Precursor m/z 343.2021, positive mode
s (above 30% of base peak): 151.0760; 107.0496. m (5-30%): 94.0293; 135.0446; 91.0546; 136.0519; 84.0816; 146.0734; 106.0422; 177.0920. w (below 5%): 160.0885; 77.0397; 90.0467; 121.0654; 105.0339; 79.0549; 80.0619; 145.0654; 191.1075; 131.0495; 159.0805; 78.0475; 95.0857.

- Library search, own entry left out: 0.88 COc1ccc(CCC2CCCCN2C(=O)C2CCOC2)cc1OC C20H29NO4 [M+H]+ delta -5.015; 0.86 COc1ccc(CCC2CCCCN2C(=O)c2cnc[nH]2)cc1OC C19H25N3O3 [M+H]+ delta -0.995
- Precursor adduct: [M+H]+
- Which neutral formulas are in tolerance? C20H26N2O3 (+1.4 ppm), C13H23FN8O2 (+5.9 ppm), C20H29ClF2 (+6.5 ppm); 39 CHNOPSFCl formulas within 10 ppm
- Write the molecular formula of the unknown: C20H26N2O3
- Interpreted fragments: 151.0760 C9H11O2+; 146.0734 C10H10O+; 136.0519 C8H8O2+; 135.0446 C8H7O2+; 107.0496 C7H7O+; 94.0293 C5H4NO+; 91.0546 C7H7+; 84.0816 C5H10N+
- Key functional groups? amide, methoxy, benzene ring, piperidine
- What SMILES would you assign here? COc1ccc(CCC2CCCCN2C(=O)c2ccc[nH]2)cc1OC
- Which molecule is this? 2-[2-(3,4-dimethoxyphenyl)ethyl]-1-(1H-pyrrole-2-carbonyl)piperidine
- Which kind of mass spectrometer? Bruker timsTOF Pro 2
- Energy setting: 60 eV
- CCS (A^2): 175.4
